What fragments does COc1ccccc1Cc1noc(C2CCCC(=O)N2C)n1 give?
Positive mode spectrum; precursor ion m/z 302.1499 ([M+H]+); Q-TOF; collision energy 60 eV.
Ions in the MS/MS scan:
#1 112.0762/100 C6H10NO+
#2 91.0551/88 C7H7+
#3 84.0817/78 C5H10N+
#4 145.0031/17 C7HN2O2+
#5 82.0655/15 C5H8N+
#6 121.0654/5 C8H9O+
#7 108.0379/5
#8 108.0327/4 C5H4N2O+
#9 77.0389/4 C6H5+
#10 65.0398/3 C5H5+
